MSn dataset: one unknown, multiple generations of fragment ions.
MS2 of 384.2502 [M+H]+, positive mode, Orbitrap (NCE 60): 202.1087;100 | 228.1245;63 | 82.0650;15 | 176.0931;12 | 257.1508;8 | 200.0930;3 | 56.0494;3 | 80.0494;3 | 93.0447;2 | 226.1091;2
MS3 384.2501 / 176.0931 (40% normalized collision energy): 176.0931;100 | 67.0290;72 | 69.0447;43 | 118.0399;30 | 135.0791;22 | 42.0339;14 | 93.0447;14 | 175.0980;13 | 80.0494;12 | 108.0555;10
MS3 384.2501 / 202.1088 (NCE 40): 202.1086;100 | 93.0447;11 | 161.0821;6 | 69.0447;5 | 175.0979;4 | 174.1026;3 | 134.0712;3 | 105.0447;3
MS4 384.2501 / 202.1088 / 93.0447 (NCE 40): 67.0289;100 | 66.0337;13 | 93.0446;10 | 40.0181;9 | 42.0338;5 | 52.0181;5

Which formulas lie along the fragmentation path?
C20H30N7O+, minus C12H20N2O gives C8H10N5+
C20H30N7O+, minus C10H18N2O gives C10H12N5+, minus C5H7N3 gives C5H5N2+
formula	C20H29N7O
name	2-{4-[2-methyl-6-(1H-pyrazol-1-yl)pyrimidin-4-yl]piperazin-1-yl}-1-(4-methylpiperidin-1-yl)ethan-1-one
smiles	Cc1nc(N2CCN(CC(=O)N3CCC(C)CC3)CC2)cc(-n2cccn2)n1
